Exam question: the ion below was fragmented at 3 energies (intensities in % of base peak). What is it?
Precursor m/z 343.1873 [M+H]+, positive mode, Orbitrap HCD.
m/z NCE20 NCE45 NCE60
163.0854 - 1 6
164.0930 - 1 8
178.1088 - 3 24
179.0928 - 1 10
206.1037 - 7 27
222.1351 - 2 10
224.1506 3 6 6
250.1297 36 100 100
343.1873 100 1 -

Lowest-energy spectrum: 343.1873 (C17H23N6O2+) on top. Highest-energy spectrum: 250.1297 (C11H16N5O2+) on top.
Question: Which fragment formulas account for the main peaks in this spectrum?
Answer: 250.1297 C11H16N5O2+, 222.1351 C10H16N5O+, 206.1037 C9H12N5O+, 179.0928 C8H11N4O+, 178.1088 C8H12N5+
Question: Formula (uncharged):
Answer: C17H22N6O2
Question: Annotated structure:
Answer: CN(C)c1nc(N2CCOCC2)ncc1NC(=O)Nc1ccccc1
